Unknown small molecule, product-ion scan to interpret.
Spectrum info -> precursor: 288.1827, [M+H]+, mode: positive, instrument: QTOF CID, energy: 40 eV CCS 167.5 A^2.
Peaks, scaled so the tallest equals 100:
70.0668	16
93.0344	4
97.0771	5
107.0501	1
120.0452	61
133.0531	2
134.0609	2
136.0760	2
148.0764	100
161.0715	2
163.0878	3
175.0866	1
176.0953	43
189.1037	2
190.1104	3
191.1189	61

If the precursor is [M+H]+, then M = 288.1827 - 1.0073 = 287.1754 Da.
Candidates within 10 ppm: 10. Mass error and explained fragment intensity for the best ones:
C12H22FN5O2 -1.1 ppm, 99%
C7H23ClFN9 +1.8 ppm, 56%
C15H21N5O +2.8 ppm, 100%
C13H26N3O2P -2.9 ppm, 46%
C14H26ClN3O -3.5 ppm, 44%
Fragment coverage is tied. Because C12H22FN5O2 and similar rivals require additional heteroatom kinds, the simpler C15H21N5O is chosen (+2.8 ppm; RDBE 8).
Fragments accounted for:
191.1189 C11H15N2O+, loss of C4H7N3
163.0878 C9H11N2O+, loss of C6H11N3
148.0764 C9H10NO+, loss of C6H12N4
120.0452 C7H6NO+, loss of C8H16N4
97.0771 C5H9N2+, loss of C10H13N3O
93.0344 C6H5O+, loss of C9H17N5
70.0668 C4H8N+, loss of C11H14N4O
Everything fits c1cc(O)ccc1N1CCN(Cc2nnc(C)n2C)CC1, a C15H21N5O molecule.
